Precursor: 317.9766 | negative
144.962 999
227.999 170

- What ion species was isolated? [M-H]-
- Which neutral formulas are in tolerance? C12H11Cl2NO3S (+0.6 ppm), C9H7FN3O5PS (+3.4 ppm), C9H9Cl2F2NO5 (+4.1 ppm), C13H3ClF5NO (+4.8 ppm), C11H5F3NO5P (-5.9 ppm); 72 CHNOPSFCl formulas within 10 ppm
- Which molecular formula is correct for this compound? C12H11Cl2NO3S
- To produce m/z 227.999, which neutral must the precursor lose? C2H2O2S
- From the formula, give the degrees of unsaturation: 7
- Inferred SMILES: N(C(=O)c1cc(Cl)ccc1Cl)C1(C(=O)O)CCSC1
- MS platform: Bruker timsTOF Pro 2
- Energy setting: 40 eV
- Collision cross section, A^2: 169.9
